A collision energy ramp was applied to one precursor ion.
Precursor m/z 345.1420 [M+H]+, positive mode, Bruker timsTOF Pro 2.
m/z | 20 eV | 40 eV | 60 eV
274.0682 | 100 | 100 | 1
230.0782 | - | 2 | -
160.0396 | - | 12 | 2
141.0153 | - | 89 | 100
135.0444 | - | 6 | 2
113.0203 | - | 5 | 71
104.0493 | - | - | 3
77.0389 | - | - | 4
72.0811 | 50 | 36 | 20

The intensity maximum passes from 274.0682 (C15H10F2NO2+) at low energy to 141.0153 (C7H3F2O+) at high energy.
Formula: C19H18F2N2O2
Smiles: Cc1cccc(NC(=O)c2cc(F)cc(F)c2)c1C(=O)N1CCCC1
